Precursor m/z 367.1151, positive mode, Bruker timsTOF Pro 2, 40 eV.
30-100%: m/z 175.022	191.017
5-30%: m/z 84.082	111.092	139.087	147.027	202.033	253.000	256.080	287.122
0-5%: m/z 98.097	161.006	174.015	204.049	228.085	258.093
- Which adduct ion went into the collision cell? [M+H]+
- Mass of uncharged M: 366.1072
- Give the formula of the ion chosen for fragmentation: C17H23N2O3S2+
- MS2 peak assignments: 287.122 C16H19N2OS+, 256.080 C15H14NOS+, 253.000 C11H9O3S2+, 175.022 C10H7OS+, 84.082 C5H10N+
- Looking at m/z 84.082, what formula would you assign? C5H10N+
- What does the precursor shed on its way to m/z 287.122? CH4O2S
- Which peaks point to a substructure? 84.082 = tetrahydropyridinium (piperidine type)
- Which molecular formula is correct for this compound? C17H22N2O3S2
- Unsaturation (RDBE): 8
- Substructure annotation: amide; secondary amine; benzene ring; piperidine; thiophene
- Proposed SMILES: CNC1CCCN(C(=O)c2sc3ccccc3c2CS(C)(=O)=O)C1
